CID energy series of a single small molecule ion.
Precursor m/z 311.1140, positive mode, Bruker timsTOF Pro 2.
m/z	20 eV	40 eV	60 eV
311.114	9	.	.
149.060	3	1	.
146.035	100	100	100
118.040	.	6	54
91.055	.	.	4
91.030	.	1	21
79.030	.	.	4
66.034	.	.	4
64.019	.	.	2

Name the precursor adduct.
[M+H]+
What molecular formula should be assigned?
C16H14N4O3
Annotation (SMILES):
O=C(NCCc1ccc2c(c1)OCO2)c1cnn2cccnc12
